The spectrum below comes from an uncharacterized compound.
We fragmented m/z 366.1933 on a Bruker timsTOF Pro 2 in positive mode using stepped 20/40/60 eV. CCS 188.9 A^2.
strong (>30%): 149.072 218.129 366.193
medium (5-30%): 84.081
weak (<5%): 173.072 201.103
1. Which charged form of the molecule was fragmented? [M+H]+
2. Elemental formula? C20H23N5O2
3. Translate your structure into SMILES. O=C(c1[nH]nc2c1CCCC2)N1CCC(n2c(=O)[nH]c3ccccc32)CC1
